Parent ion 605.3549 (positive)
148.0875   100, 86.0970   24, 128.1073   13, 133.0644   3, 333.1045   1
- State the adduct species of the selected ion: [2M+H]+
- Molecular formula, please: C16H22N4O2
- Which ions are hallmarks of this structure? 86.0970 = leucine/isoleucine immonium
- Annotated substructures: amide, benzene ring, pyrazole
- Resolved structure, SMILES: N(C(=O)C(CC(C)C)NC(C)=O)c1cc(C)c2cn[nH]c2c1
- Instrument: Bruker timsTOF Pro 2
- CE: 60 eV
- Collision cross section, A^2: 244.3
